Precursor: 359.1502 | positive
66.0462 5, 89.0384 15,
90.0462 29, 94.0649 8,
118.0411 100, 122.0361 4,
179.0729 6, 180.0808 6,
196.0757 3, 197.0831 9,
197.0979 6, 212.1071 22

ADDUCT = [M+H]+
CANDIDATE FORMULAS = C21H18N4O2 (-0.1 ppm), C14H24F2O8 (-2.8 ppm), C12H27ClN4O4S (-3.4 ppm); 40 CHNOPSFCl formulas within 5 ppm
FORMULA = C21H18N4O2
SMILES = c1(OC)ccccc1NC(=O)c1ccc(Cn2nnc3ccccc32)cc1
NAME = 4-(1H-1,2,3-benzotriazol-1-ylmethyl)-N-(2-methoxyphenyl)benzamide
INSTRUMENT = Orbitrap ID-X
COLLISION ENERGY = NCE 60%
